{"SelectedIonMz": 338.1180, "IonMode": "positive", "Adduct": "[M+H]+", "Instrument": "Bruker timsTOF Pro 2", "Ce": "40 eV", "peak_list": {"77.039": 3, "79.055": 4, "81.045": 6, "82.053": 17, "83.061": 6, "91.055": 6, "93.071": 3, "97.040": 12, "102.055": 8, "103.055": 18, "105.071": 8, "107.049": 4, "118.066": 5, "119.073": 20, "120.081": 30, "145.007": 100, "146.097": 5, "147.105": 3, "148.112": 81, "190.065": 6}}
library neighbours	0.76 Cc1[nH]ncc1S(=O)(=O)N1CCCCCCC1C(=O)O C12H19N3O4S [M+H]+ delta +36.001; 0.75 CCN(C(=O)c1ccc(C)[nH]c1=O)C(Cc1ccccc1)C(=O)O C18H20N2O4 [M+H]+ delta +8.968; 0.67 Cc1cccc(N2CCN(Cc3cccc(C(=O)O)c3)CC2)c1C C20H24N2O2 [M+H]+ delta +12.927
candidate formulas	C13H24NO5PS (-1.7 ppm), C15H19N3O4S (+3.3 ppm), C18H16ClN5 (+3.9 ppm), C12H23ClF3NO2S (+5.1 ppm), C21H14F3N (+8.6 ppm); 69 CHNOPSFCl formulas within 10 ppm
formula	C15H19N3O4S
diagnostic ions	120.081 = phenylalanine immonium, 91.055 = benzyl/tropylium
smiles	CCN(C(Cc1ccccc1)C(=O)O)S(=O)(=O)c1cnn(C)c1
